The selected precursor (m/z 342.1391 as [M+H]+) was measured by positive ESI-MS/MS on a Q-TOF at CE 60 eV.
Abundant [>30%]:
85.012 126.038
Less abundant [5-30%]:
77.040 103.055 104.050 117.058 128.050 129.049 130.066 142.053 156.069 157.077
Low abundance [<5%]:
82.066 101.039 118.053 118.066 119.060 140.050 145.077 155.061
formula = C17H19N5OS
groups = urea, benzene ring, pyrazole, thiazole
smiles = Cc1nc(C(C)NC(=O)NCc2cnn(-c3ccccc3)c2)cs1
